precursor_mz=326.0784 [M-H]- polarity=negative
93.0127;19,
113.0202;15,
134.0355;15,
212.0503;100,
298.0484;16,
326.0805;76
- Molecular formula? C14H15F2N3O2S
- Product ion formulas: 298.0484 C12H10F2N3O2S-; 212.0503 C8H10N3O2S-; 113.0202 C6H3F2-
- NEUTRAL_LOSSES: C2H4 (ethylene) to 298.0484
- Structure, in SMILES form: Cn1nccc1S(=O)(=O)NC1(c2c(F)cccc2F)CCC1
- Instrument: Bruker timsTOF Pro 2
- CE: 20 eV
- Collision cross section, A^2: 171.7
